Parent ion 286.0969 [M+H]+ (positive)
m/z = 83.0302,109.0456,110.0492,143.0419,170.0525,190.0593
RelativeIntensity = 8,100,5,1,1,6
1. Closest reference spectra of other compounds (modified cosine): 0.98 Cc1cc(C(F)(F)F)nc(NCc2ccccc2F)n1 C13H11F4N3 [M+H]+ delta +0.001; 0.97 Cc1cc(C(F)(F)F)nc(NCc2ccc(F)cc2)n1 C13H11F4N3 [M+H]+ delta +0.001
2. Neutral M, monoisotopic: 285.0889
3. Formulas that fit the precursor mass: C10H21ClNO4P (-0.2 ppm), C13H11F4N3 (+2.5 ppm), C9H18Cl2FN5 (-9.5 ppm); 32 CHNOPSFCl formulas within 10 ppm
4. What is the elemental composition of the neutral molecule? C13H11F4N3
5. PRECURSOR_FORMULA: C13H12F4N3+
6. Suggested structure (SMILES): Cc1cc(C(F)(F)F)nc(NCc2cccc(F)c2)n1
7. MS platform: Bruker timsTOF Pro 2
8. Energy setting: 40 eV
9. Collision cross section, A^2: 157.7
